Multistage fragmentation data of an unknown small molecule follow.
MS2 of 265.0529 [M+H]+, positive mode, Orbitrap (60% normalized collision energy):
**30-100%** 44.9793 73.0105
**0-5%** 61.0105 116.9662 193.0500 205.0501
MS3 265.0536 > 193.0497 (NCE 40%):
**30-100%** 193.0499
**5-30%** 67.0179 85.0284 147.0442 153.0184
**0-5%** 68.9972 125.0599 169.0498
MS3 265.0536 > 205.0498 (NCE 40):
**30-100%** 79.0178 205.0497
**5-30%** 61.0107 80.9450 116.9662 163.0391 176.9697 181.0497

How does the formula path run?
C13H13O4S+ -(C3H4S)-> C10H9O4+
C13H13O4S+ -(C2H4S)-> C11H9O4+
FORMULA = C13H12O4S
SMILES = Cc1cc(=O)c2c(O)cc(OCC3CS3)cc2o1
NAME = HSP27 inhibitor J2
